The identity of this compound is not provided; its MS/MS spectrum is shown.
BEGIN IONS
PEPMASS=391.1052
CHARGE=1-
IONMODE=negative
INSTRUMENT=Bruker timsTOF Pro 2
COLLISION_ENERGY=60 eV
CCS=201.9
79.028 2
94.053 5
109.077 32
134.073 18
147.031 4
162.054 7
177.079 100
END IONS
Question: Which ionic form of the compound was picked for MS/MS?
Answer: [M-H]-
Question: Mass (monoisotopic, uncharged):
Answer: 392.1119
Question: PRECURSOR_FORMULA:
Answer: C18H17F2N4O2S-
Question: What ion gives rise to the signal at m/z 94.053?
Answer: C5H6N2-
Question: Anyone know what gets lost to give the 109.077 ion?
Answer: C12H8F2N2O2S
Question: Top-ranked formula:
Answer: C18H18F2N4O2S
Question: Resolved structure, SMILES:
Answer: CCc1nn(C)cc1C(=O)Nc1nc(-c2ccc(OC(F)F)cc2)c(C)s1
